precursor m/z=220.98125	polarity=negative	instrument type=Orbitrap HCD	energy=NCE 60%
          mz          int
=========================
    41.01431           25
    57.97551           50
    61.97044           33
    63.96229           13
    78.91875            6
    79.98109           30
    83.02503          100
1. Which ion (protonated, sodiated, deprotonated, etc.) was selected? [M-H]-
2. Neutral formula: C4H6N4O3S2
3. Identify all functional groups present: amide, sulfonamide
4. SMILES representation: CC(=O)Nc1nnc(S(N)(=O)=O)s1
5. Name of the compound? acetazolamide
